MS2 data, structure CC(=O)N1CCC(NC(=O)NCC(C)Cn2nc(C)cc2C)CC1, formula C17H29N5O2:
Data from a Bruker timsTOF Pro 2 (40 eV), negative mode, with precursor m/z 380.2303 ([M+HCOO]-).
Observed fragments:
{95.062, 100%} <C5H7N2-> / {96.069, 7%} <C5H8N2-> / {125.071, 5%} <C6H9N2O-> / {141.102, 19%} <C7H13N2O-> / {192.111, 5%} / {192.115, 4%} <C10H14N3O-> / {238.152, 5%} / {334.219, 6%} / {335.228, 5%}
CCS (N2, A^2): 200.3
